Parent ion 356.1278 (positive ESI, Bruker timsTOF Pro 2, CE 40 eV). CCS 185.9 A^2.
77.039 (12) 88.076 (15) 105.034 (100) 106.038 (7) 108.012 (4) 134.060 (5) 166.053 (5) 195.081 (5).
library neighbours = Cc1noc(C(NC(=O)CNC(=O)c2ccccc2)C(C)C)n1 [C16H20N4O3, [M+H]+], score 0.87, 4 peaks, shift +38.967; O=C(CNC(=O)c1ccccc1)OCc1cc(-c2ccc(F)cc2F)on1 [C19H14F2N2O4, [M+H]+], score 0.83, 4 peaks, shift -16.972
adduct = [M+H]+
formula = C15H21N3O5S
fragments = 105.034 C7H5O+, 88.076 C4H10NO+, 77.039 C6H5+
name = N-[2-(morpholine-4-sulfonyl)ethyl]-2-(phenylformamido)acetamide
smiles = O=C(CNC(=O)c1ccccc1)NCCS(=O)(=O)N1CCOCC1
